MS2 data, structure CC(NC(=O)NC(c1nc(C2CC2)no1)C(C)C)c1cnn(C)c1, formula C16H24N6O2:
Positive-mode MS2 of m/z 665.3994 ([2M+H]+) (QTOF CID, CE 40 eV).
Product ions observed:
**DOMINANT, 30-100%** 109.077 [C6H9N2+]
**INTERMEDIATE, 5-30%** 182.131,225.136 [C10H17N4O2+]
**MINOR, 0-5%** 72.081 [C4H10N+],152.084 [C7H10N3O+],208.109 [C10H14N3O2+]
CCS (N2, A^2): 248.8
